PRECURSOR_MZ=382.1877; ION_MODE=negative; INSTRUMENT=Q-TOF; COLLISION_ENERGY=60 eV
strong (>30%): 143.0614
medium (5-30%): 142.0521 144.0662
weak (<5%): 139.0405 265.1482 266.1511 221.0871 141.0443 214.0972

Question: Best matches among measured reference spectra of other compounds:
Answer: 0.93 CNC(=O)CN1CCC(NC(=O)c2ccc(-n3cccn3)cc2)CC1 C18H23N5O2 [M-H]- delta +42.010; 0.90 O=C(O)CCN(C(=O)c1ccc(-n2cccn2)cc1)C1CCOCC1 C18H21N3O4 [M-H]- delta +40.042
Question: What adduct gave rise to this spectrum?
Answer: [M+HCOO]-
Question: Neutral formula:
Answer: C19H23N5O
Question: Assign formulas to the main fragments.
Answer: 143.0614 C9H7N2-
Question: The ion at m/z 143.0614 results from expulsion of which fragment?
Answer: C11H17N3O3
Question: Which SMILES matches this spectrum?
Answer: c1c(CNc2cc(C(=O)NCC)c3ccccc3n2)c(CC)nn1C
